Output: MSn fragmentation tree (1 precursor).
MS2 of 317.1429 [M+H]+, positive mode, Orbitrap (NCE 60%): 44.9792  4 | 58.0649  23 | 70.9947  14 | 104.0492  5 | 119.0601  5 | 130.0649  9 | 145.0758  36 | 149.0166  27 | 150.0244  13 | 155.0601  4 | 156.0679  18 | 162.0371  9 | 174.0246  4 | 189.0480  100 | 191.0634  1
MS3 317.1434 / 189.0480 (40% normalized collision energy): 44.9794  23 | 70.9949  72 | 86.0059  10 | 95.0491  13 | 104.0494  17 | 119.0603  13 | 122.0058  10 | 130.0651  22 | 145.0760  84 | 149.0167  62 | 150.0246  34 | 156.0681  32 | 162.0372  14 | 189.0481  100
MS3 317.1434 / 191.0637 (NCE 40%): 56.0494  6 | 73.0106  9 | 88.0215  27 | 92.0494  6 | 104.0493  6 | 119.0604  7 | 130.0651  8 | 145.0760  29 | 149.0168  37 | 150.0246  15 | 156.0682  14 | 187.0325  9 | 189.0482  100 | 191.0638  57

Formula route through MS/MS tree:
C16H21N4OS+, minus C6H12N2O gives C10H9N2S+
C16H21N4OS+, minus C6H10N2O gives C10H11N2S+
Based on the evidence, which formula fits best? C16H20N4OS. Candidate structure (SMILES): CN1CCC(N(C)Cc2csc(Nc3ccccc3)n2)C1=O.
